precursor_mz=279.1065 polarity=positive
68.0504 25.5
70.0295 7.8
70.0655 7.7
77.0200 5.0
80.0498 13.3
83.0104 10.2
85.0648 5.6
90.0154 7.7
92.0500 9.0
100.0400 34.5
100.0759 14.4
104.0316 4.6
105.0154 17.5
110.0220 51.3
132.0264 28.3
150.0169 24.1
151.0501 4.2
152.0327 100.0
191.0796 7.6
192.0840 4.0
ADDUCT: [M+H]+
FORMULA: C10H13F3N4O2
PRECURSOR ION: C10H14F3N4O2+
DIAGNOSTIC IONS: 70.0655 = pyrrolinium (proline/pyrrolidine immonium)
SMILES: COC1CCN(C(=O)c2cn(CC(F)(F)F)nn2)C1
INSTRUMENT: Bruker timsTOF Pro 2
COLLISION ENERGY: 40 eV
CCS: 155.3
